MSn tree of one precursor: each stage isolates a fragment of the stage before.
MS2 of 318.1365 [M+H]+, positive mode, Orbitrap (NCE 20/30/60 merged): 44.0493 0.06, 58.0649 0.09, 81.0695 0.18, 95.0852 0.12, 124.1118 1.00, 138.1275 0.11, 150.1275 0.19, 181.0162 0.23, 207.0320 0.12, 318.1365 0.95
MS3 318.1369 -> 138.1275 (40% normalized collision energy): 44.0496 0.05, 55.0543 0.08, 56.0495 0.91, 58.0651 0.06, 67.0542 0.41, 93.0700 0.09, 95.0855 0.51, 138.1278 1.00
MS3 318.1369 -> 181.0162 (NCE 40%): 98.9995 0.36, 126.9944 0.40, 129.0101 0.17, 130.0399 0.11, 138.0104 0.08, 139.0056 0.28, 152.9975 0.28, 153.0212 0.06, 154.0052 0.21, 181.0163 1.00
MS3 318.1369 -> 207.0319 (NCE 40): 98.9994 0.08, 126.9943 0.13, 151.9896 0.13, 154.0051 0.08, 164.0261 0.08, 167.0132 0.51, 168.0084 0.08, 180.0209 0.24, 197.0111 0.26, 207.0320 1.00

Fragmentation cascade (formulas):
C17H21ClN3O+ -(C8H5ClN2O)-> C9H16N+
C17H21ClN3O+ -(C9H15N)-> C8H6ClN2O+
C17H21ClN3O+ -(C7H13N)-> C10H8ClN2O+
- What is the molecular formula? C17H20ClN3O
- 2D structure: Clc1ccc2oc(N3CC(N4CC5CCCC5C4)C3)nc2c1
